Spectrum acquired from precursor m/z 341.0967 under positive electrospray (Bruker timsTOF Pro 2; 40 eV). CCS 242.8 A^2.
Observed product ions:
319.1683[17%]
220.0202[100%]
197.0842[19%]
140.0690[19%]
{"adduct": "[M+H]+", "candidate_formulas": "C15H17FN2O4S (+0.3 ppm), C18H16N2O3S (+3.7 ppm), C11H13FN8O2S (+8.2 ppm); 94 CHNOPSFCl formulas within 10 ppm", "formula": "C15H17FN2O4S", "rdbe": "8", "smiles": "COCc1c(C(=O)NCC(=O)N(C)OC)sc2cccc(F)c12", "name": "2-{[4-fluoro-3-(methoxymethyl)-1-benzothiophen-2-yl]formamido}-N-methoxy-N-methylacetamide"}
